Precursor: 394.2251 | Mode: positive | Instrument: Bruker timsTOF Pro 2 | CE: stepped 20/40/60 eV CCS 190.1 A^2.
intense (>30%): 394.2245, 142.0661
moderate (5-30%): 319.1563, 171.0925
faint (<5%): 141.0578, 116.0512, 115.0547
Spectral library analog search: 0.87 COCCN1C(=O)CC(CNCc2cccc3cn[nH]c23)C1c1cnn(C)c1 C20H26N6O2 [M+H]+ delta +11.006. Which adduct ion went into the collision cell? [M+H]+. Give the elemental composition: C22H27N5O2. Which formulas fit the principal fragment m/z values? 319.1563 C19H19N4O+, 171.0925 C11H11N2+, 142.0661 C10H8N+, 141.0578 C10H7N+. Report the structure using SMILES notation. COCCN1C(=O)CC(CNCc2cccc3cccnc23)C1c1cnn(C)c1.
